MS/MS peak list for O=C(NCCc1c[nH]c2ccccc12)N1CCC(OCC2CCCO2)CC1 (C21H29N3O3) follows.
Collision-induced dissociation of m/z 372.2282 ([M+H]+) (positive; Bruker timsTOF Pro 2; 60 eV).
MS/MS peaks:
strong (>30%): 84.081 [C5H10N+] 144.081 [C10H10N+]
medium (5-30%): 67.054 [C5H7+] 82.065 [C5H8N+] 85.065 [C5H9O+] 115.055 [C9H7+] 117.058 [C8H7N+] 117.070 127.055 [C10H7+] 143.073 [C10H9N+]
weak (<5%): 65.038 [C5H5+] 91.054 [C7H7+] 110.060 [C6H8NO+] 112.076 [C6H10NO+] 128.049 [C9H6N+] 128.070 [C6H10NO2+] 132.081 [C9H10N+] 142.065 [C10H8N+]
CCS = 184.8
